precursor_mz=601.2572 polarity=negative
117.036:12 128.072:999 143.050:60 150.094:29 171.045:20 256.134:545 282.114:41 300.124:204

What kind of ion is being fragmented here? [2M-H]-. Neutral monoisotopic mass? 301.1314. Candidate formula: C17H19NO4. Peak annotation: 300.124 C17H18NO4-; 256.134 C16H18NO2-; 128.072 C6H10NO2-. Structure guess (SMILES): o1c(CCC(=O)N2CCCCC2C(=O)O)cc2ccccc12. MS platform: Bruker timsTOF Pro 2. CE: 60 eV. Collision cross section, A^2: 239.5.
